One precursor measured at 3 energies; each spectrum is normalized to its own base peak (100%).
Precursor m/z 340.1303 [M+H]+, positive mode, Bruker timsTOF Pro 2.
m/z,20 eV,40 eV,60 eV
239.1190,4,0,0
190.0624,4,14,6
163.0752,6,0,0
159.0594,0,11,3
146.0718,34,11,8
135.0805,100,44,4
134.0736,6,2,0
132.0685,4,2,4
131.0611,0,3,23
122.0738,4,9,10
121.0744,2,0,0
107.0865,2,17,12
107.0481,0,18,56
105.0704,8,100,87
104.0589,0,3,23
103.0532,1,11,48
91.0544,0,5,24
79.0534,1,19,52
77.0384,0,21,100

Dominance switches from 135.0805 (C9H11O+) to 77.0384 (C6H5+) across the collision energy range.
Fragment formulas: 190.0624 C9H8N3O2+, 135.0805 C9H11O+, 107.0865 C8H11+, 107.0481 C7H7O+, 105.0704 C8H9+, 103.0532 C8H7+, 91.0544 C7H7+, 79.0534 C6H7+. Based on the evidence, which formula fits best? C18H17N3O4. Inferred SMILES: Cc1ccc(C)c(OCC(=O)Nc2cccc(-c3noc(=O)[nH]3)c2)c1.
